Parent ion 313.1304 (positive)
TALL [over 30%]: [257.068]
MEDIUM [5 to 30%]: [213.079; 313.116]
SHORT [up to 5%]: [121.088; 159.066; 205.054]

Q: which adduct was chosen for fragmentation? [M+H]+. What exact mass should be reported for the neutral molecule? 312.1241. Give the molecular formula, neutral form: C15H21ClN2O3. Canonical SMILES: CC(C)(C)OC(=O)Nc1ccc(Cl)cc1N1CCOCC1. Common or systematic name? tert-butyl 4-chloro-2-(4-morpholinyl)phenylcarbamate. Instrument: Orbitrap ID-X. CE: 20% (normalized).
